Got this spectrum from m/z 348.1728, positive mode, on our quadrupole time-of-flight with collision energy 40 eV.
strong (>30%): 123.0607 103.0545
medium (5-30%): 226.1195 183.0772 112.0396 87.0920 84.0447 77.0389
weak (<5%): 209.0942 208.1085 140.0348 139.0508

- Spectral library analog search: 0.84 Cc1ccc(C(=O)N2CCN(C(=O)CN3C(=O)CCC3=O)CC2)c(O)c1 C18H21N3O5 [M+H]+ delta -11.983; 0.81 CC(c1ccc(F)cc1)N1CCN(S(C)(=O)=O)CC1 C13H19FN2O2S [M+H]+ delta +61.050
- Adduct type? [M+H]+
- Deduce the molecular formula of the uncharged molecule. C18H22FN3O3
- What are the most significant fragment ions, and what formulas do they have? 226.1195 C10H16N3O3+, 123.0607 C8H8F+, 112.0396 C5H6NO2+, 103.0545 C8H7+, 87.0920 C4H11N2+
- Which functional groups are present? amide; imide; tertiary amine; benzene ring; piperazine; aryl fluoride
- Structure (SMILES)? CC(c1ccccc1F)N1CCN(C(=O)CN2C(=O)CCC2=O)CC1
- Identified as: 1-(2-{4-[1-(2-fluorophenyl)ethyl]piperazin-1-yl}-2-oxoethyl)pyrrolidine-2,5-dione
